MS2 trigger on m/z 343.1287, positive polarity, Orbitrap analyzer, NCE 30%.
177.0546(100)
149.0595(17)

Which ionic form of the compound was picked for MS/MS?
[M+H]+
Neutral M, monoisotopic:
342.1216
Possible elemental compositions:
C10H19F5N2O5 (0.0 ppm), C18H18N2O5 (-0.4 ppm), C8H20Cl2N10O (+4.6 ppm); 35 CHNOPSFCl formulas within 5 ppm
What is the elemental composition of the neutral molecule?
C18H18N2O5
Fragment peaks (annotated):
177.0546 C10H9O3+; 149.0595 C9H9O2+
Enter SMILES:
c1c(C(NC(=O)c2noc3c2CCCC3)C(=O)O)ccc2c1CCO2
